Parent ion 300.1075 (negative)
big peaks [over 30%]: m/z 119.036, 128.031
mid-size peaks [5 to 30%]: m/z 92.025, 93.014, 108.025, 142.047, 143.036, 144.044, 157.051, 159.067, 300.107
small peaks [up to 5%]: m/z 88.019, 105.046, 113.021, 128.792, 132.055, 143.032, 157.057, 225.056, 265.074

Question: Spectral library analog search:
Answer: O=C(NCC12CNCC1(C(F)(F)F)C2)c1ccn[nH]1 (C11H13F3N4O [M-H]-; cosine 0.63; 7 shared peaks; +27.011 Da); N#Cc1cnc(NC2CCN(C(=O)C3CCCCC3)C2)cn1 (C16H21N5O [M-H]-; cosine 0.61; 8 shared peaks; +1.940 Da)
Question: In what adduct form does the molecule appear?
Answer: [M-H]-
Question: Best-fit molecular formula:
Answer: C15H13F2N5
Question: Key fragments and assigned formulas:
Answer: 128.031 C6H4F2N-; 119.036 C5H3N4-; 93.014 C6H2F-
Question: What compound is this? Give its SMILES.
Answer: N#Cc1nccnc1NC1CCN(c2ccc(F)cc2F)C1
Question: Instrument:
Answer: Bruker timsTOF Pro 2
Question: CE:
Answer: 40 eV
Question: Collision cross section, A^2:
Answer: 169.4
